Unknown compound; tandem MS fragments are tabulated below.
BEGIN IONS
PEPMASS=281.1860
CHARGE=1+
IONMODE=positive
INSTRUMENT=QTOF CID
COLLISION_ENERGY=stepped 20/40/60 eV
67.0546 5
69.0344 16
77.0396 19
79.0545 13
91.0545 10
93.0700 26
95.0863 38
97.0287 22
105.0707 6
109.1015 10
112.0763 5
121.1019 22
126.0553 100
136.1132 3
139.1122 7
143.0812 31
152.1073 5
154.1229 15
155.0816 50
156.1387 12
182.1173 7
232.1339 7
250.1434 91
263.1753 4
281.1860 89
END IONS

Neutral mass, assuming [M+H]+: 281.1860 - 1.0073 = 280.1787 Da.
Formula: C15H24N2O3, +0.1 ppm, RDBE 5 (one of 14 candidates at 10 ppm).
Explained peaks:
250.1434 C14H20NO3+, loss of methylamine (CH5N)
155.0816 C7H11N2O2+, loss of C8H14O
143.0812 C6H11N2O2+, loss of C9H14O
126.0553 C6H8NO2+, loss of C9H17NO
95.0863 C7H11+, loss of C8H14N2O3
Explained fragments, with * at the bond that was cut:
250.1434 *C(=O)C1(C(=O)N2CCC3(CCOCC3)C2C)CC1
155.0816 *CN(*)C(=O)C1(C(=O)NC)CC1
143.0812 *N(*)C(=O)C1(C(=O)NC)CC1
126.0553 *C(=O)C1(C(=O)NC)CC1
These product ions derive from C1COCCC12CCN(C(=O)C1(C(=O)NC)CC1)C2C, molecular formula C15H24N2O3.
